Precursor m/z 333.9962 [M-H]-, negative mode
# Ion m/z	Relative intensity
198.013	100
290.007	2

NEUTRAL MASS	335.0030
CANDIDATE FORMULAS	C11H9ClF2N3O3P (-1.0 ppm), C12H11ClFNO5S (+1.3 ppm), C10H10ClF4NO3S (+8.6 ppm), C15H7F2NO4S (-8.7 ppm), C9H15ClFNO5S2 (-8.8 ppm); 93 CHNOPSFCl formulas within 10 ppm
FORMULA	C12H11ClFNO5S
FRAGMENTS	198.013 C9H6ClFNO-
RDBE	7
GROUPS	carboxylic acid; amide; sulfone; benzene ring; aryl fluoride; aryl chloride
SMILES	O=C(O)C1CS(=O)(=O)CCN1C(=O)c1ccc(Cl)c(F)c1
INSTRUMENT	Bruker timsTOF Pro 2
COLLISION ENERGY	20 eV
CCS	167.7
